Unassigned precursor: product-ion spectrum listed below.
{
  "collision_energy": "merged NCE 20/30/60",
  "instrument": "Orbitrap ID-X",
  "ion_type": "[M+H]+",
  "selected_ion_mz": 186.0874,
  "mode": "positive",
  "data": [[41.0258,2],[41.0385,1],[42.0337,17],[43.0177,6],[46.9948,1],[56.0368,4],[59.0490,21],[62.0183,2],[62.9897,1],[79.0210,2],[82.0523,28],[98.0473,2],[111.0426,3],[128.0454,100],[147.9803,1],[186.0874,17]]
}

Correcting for [M+H]+, the parent compound comes out at 186.0874 - 1.0073 = 185.0801 Da.
Within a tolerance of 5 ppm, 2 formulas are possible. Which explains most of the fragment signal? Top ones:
C7H11N3O3 +0.4 ppm, 95%
C5H13F2N3S +1.6 ppm, 15%
C7H11N3O3 explains m/z 128.0454 as C4H6N3O2+, a fragment for which C5H13F2N3S has no subformula.
C7H11N3O3 is favoured by the fragmentation data (+0.4 ppm; RDBE 4).
Subformula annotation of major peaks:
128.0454 C4H6N3O2+, loss of C3H6O
82.0523 C4H6N2+, loss of C3H6NO3
59.0490 C3H7O+, loss of C4H5N3O2
43.0177 C2H3O+, loss of C5H9N3O2
Explained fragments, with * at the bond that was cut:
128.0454 *n1c([N+](=O)[O-])cnc1C
82.0523 *c1cnc(C)n1*
59.0490 *CC(C)O
Record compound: Secnidazole [C7H11N3O3] Cc1ncc([N+](=O)[O-])n1CC(C)O
